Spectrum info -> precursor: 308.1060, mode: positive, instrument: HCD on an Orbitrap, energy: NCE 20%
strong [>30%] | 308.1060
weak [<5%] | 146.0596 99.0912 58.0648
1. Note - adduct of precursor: [M+H]+
2. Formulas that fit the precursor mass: C17H13F4N (+1.0 ppm), C14H17N3O3S (-1.1 ppm), C8H16F3N3O6 (-1.3 ppm), C11H18FN3O4S (-4.8 ppm); 26 CHNOPSFCl formulas within 5 ppm
3. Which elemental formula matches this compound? C14H17N3O3S
4. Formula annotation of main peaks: 146.0596 C9H8NO+, 99.0912 C5H11N2+
5. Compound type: Isoquinolones and derivatives
6. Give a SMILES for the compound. O=c1[nH]ccc2c(S(=O)(=O)N3CCCNCC3)cccc12
7. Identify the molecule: Hydroxyfasudil
